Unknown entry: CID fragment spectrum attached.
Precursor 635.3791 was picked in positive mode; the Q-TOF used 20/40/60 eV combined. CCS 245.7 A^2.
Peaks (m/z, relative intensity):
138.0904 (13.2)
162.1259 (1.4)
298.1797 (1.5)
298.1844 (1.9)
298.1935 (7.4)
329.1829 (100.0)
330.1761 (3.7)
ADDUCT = [2M+Na]+
FORMULA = C17H26N2O3
GROUPS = alcohol, methoxy, urea, benzene ring, pyrrolidine
SMILES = COc1ccc(C)cc1C(C)NC(=O)N1CCCC1(C)CO
